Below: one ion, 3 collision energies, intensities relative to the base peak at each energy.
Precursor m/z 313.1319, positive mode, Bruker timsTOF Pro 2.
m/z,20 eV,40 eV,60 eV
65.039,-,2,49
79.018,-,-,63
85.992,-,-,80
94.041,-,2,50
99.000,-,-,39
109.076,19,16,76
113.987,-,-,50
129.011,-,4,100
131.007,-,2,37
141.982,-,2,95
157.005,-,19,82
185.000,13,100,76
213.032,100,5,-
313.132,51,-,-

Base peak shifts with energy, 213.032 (C10H10ClO3+) first, then 129.011 (C6H6ClO+) at the top of the ramp.
1. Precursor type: [M+H]+
2. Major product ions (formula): 213.032 C10H10ClO3+; 185.000 C8H6ClO3+; 157.005 C7H6ClO2+; 129.011 C6H6ClO+; 109.076 C6H9N2+; 79.018 C5H3O+; 65.039 C5H5+
3. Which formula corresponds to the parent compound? C15H21ClN2O3
4. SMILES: CCOc1c(Cl)cc(C(=O)N2CCC(CN)C2)cc1OC
